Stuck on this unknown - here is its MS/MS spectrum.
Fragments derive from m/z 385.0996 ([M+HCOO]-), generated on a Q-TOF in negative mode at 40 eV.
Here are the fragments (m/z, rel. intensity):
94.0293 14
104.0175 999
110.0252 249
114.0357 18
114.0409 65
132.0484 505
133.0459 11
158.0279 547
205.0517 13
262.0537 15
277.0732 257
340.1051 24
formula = C16H21ClN2O2S
smiles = O=C(NCC1(O)CCSC1)NCC1(c2ccc(Cl)cc2)CC1
